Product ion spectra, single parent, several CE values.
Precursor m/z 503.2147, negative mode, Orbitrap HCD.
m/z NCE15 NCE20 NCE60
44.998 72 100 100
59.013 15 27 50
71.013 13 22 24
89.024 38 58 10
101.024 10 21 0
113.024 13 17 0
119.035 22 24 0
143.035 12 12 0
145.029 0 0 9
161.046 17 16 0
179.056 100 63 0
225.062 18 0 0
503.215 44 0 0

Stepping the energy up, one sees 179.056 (C6H11O6-) lose its lead to 44.998 (CHO2-).
ADDUCT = [M+HCOO]-
FRAGMENTS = 179.056 C6H11O6-; 161.046 C6H9O5-; 143.035 C6H7O4-; 119.035 C4H7O4-; 113.024 C5H5O3-; 101.024 C4H5O3-; 89.024 C3H5O3-; 71.013 C3H3O2-
FORMULA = C22H34O10
SMILES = C=C(C(=O)OC)C1CCC2(C)C(OC3OC(CO)C(O)C(O)C3O)CC(=O)C(C)C2C1O
